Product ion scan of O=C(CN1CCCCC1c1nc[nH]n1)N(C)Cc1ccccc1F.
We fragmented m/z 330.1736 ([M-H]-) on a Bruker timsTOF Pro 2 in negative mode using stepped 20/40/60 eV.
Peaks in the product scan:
330.1729; 100 C17H21FN5O- / 163.0984; 77 C8H11N4- / 191.0939; 37 C9H11N4O-
94.0399; 11 C4H4N3- / 81.0325; 6 / 107.0485; 5 C7H7O-
120.0559; 4 C6H6N3- / 151.0984; 4 C7H11N4-
Ion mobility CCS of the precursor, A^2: 189.1
